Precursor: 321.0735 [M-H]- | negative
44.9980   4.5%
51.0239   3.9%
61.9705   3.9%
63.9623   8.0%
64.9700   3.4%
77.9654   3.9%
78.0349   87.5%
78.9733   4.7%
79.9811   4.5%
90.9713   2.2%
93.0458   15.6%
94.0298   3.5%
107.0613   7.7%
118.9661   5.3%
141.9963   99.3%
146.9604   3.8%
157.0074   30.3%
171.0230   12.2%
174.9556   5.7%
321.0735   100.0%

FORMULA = C15H18N2O2S2
GROUPS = sulfonamide; pyridine; thiophene
SMILES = O=S(=O)(NCC1(c2ccsc2)CCCC1)c1cccnc1
INSTRUMENT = Orbitrap ID-X, MSn scans merged into one pseudo-MS2
COLLISION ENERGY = merged NCE 20/40/45/60
